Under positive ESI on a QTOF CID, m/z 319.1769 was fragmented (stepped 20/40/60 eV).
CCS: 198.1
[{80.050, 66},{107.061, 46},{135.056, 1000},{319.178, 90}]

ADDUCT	[M+H]+
FORMULA	C16H22N4O3
FRAGMENTS	135.056 C7H7N2O+; 107.061 C6H7N2+; 80.050 C5H6N+
NAME	N-methyl-5-[4-(oxolane-2-carbonyl)piperazine-1-carbonyl]pyridin-2-amine
SMILES	CNc1ccc(C(=O)N2CCN(C(=O)C3CCCO3)CC2)cn1
